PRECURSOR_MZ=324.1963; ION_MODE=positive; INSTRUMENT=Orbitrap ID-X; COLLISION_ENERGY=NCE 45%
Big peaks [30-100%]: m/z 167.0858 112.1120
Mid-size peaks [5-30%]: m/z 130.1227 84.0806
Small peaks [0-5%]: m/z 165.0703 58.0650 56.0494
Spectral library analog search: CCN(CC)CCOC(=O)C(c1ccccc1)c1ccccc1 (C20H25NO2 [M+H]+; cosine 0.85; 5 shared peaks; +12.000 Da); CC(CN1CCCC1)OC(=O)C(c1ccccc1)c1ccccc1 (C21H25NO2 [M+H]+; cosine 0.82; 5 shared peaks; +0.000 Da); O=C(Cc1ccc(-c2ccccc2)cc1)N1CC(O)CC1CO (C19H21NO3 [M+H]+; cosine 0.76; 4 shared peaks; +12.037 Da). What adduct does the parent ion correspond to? [M+H]+. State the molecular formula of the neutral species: C21H25NO2. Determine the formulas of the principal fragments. 167.0858 C13H11+; 112.1120 C7H14N+; 84.0806 C5H10N+. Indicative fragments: 84.0806 = tetrahydropyridinium (piperidine type). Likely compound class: Diphenylmethanes. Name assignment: piperidolate. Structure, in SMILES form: C1CC(OC(=O)C(c2ccccc2)c2ccccc2)CN(CC)C1.
